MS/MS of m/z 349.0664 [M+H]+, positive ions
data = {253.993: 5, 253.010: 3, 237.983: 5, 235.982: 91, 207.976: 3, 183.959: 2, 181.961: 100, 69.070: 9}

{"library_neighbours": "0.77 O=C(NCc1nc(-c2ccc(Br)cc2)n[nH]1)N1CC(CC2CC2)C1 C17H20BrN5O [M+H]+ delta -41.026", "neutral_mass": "348.0586", "formula": "C15H17BrN4O", "smiles": "c1cc(-c2n[nH]c(CNC(=O)C3(C)CCC3)n2)ccc1Br", "instrument": "Bruker timsTOF Pro 2", "collision_energy": "40 eV", "ccs": "179.2"}
